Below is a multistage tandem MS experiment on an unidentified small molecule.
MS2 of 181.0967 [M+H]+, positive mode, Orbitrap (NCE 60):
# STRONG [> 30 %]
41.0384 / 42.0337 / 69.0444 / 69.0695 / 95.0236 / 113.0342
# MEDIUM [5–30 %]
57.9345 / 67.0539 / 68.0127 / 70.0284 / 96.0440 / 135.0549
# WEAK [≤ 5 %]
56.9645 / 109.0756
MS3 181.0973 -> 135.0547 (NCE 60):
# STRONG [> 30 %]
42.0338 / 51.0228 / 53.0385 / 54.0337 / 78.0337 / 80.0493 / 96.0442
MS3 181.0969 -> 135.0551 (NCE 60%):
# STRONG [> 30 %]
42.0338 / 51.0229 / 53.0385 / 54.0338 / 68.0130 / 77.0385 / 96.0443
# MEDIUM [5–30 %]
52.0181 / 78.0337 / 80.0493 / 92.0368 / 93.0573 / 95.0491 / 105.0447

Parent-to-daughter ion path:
C9H13N2O2+ -(C2H6O)-> C7H7N2O+
C9H13N2O2+ -(C2H6O)-> C7H7N2O+
1. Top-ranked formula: C9H12N2O2
2. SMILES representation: O=C(O)c1cnn(C2CCCC2)c1
